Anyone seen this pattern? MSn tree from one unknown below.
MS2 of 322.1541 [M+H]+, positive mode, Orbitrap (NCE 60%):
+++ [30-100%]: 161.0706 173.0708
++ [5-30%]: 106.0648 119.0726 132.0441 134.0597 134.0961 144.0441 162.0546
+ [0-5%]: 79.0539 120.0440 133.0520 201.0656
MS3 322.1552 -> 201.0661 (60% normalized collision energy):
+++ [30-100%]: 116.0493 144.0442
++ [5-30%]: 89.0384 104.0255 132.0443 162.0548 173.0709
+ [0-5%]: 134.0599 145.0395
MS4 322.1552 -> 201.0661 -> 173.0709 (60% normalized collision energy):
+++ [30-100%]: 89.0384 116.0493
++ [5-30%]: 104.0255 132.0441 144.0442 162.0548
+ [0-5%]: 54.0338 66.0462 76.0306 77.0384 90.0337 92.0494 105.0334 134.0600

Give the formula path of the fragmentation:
C19H20N3O2+ -(C8H11N)-> C11H9N2O2+ -(CO)-> C10H9N2O+
{"formula": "C19H19N3O2", "smiles": "C(=O)(COc1nc(C)nc2ccccc12)Nc1ccccc1CC"}
